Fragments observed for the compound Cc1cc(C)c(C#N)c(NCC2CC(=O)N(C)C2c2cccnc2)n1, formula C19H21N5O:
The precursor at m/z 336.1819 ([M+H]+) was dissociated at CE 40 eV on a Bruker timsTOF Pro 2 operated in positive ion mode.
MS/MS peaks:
Abundant (above 30% of base peak):
177.103, 160.087
Less abundant (5-30%):
146.060, 132.081, 131.063, 130.066, 118.065, 117.057
Low abundance (below 5%):
277.146, 189.102, 186.102, 158.061, 148.087, 133.078, 121.076, 120.080, 92.050
CCS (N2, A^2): 183.6
